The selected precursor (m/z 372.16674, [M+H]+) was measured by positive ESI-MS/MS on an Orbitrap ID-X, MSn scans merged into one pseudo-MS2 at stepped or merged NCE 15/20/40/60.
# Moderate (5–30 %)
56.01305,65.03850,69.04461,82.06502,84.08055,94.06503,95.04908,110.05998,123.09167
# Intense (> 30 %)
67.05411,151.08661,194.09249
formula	C18H21N5O4
smiles	Cc1noc(C2CCN(C(=O)Nc3ccc4c(c3)NC(=O)C(C)O4)CC2)n1
